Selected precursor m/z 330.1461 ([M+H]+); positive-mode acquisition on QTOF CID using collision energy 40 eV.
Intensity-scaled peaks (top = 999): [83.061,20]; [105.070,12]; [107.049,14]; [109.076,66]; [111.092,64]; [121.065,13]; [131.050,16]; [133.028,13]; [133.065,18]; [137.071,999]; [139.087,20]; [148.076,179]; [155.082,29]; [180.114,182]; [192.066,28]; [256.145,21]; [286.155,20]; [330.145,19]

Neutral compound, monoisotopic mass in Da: 329.1376. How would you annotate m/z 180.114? C9H14N3O+. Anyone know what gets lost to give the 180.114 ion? C8H6O3. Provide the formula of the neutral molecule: C17H19N3O4. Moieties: carboxylic acid; amide; benzene ring; pyrazole. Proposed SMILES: CCc1cc(C(=O)N2CCOc3ccccc3C2C(=O)O)n(C)n1. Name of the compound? 4-(3-ethyl-1-methyl-1H-pyrazole-5-carbonyl)-2,3,4,5-tetrahydro-1,4-benzoxazepine-5-carboxylic acid.
